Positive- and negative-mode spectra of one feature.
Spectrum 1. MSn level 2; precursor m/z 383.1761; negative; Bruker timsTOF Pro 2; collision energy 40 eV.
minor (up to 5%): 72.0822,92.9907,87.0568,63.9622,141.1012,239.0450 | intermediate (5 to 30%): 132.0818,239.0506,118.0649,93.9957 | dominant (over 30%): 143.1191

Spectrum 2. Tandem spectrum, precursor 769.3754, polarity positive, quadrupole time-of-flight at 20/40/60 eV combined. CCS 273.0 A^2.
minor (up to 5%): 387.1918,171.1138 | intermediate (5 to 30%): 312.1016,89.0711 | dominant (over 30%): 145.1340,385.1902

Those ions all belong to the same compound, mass 384.1834 from 383.1761 as [M-H]-; 384.1841 from 769.3754 as [2M+H]+.
{"formula": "C17H28N4O4S", "fragments": "from the [2M+H]+ precursor, 385.1902 C17H29N4O4S+; 312.1016 C13H18N3O4S+; 145.1340 C7H17N2O+; 89.0711 C3H9N2O+", "smiles": "CN(CC(=O)NC(C)(C)C)C(=O)NCc1ccc(CS(=O)(=O)NC)cc1"}
